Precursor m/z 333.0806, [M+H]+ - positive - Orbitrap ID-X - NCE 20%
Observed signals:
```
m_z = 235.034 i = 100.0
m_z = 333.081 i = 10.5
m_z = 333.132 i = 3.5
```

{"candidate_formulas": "C11H22Cl2N2O3S (+1.5 ppm), C15H13FN4O2S (-3.0 ppm), C13H16O10 (-3.1 ppm), C7H15ClF2N8OS (-3.9 ppm); 43 CHNOPSFCl formulas within 5 ppm", "formula": "C15H13FN4O2S", "fragments": "235.034 C11H8FN2OS+", "smiles": "Cc1cc(NC(=O)CSc2nccn2-c2ccc(F)cc2)no1"}
